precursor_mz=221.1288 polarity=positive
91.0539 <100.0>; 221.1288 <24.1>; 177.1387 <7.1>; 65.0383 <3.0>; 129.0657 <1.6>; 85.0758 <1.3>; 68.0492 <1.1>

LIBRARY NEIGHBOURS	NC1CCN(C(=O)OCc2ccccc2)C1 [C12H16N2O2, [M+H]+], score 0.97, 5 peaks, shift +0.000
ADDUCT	[M+H]+
CANDIDATE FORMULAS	C12H16N2O2 (+1.6 ppm), C9H17FN2O3 (-3.6 ppm)
FORMULA	C12H16N2O2
FRAGMENTS	177.1387 C11H17N2+, 91.0539 C7H7+
SMILES	O=C(NC1CCNC1)OCc1ccccc1
NAME	(S)-3-N-Cbz-aminopyrrolidine
INSTRUMENT	Orbitrap ID-X
COLLISION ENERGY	NCE 20/30/60 merged
